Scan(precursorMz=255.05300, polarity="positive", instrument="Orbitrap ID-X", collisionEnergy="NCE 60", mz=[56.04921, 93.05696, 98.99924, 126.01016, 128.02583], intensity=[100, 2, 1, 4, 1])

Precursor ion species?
[M+H]+
Which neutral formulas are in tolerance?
C11H11ClN2O3 (-0.4 ppm), C10H3FN8 (-2.9 ppm), C7H12FN2O5P (-4.2 ppm); 13 CHNOPSFCl formulas within 5 ppm
Predicted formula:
C11H11ClN2O3
Assigned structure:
O=C(Nc1ccc(Cl)cc1)NC1(C(=O)O)CC1
